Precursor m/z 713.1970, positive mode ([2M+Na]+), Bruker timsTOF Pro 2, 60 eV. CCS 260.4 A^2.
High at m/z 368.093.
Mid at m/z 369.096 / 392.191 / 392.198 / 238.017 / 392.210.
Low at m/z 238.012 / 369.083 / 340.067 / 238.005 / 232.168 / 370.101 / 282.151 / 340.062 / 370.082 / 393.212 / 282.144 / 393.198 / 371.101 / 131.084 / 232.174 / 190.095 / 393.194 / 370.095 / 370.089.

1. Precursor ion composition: C36H38N2NaO8S2+
2. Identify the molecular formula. C18H19NO4S
3. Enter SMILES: O=C(CS(=O)(=O)c1ccc(O)cc1)NC1(c2ccccc2)CCC1
4. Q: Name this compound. 2-(4-hydroxybenzenesulfonyl)-N-(1-phenylcyclobutyl)acetamide
